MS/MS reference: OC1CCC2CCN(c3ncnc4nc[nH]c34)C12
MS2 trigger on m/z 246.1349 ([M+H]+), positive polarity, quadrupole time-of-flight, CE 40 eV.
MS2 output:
93.0708 [11] = C7H9+
119.0362 [15] = C5H3N4+
136.0623 [65] = C5H6N5+
148.0623 [67] = C6H6N5+
160.0661 [15]
186.0778 [31] = C9H8N5+
187.0853 [26]
200.0935 [100] = C10H10N5+
228.1251 [76] = C12H14N5+
246.1357 [34] = C12H16N5O+
